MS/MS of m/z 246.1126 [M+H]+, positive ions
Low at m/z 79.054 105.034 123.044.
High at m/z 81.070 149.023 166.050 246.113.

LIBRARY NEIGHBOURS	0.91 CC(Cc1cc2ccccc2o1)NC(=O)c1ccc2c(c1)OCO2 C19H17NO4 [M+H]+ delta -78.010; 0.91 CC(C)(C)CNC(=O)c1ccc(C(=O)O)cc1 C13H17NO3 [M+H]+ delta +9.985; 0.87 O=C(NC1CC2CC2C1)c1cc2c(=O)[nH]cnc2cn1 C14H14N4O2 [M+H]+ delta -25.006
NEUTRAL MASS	245.1052
CANDIDATE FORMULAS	C14H15NO3 (+0.5 ppm), C9H18F3NOS (-3.2 ppm), C9H16ClN5O (+4.0 ppm), C11H16FNO4 (-4.1 ppm), C8H16N5O2P (+4.7 ppm); 8 CHNOPSFCl formulas within 5 ppm
FORMULA	C14H15NO3
FRAGMENTS	166.050 C8H8NO3+; 149.023 C8H5O3+; 81.070 C6H9+
RDBE	8
SMILES	O=C(O)c1cccc(C(=O)NC2CC=CCC2)c1
NAME	3-[(cyclohex-3-en-1-yl)carbamoyl]benzoic acid
INSTRUMENT	Orbitrap ID-X
COLLISION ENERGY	20% (normalized)
